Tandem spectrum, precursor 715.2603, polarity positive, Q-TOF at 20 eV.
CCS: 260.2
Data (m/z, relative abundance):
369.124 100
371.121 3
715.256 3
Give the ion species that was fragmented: [2M+Na]+. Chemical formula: C18H22N2O3S.
